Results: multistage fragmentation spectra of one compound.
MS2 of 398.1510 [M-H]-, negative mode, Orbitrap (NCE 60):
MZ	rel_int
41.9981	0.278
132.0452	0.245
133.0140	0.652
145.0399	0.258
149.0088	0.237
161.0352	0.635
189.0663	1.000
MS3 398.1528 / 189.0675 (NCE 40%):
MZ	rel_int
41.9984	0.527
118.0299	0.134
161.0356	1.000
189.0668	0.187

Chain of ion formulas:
C21H21FN3O4-, minus C11H12FNO2 gives C10H9N2O2-
Q: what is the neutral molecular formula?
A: C21H22FN3O4
Q: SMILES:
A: CCn1c(=O)c2ccccc2n(CC(=O)NC(C)c2cc(F)ccc2OC)c1=O
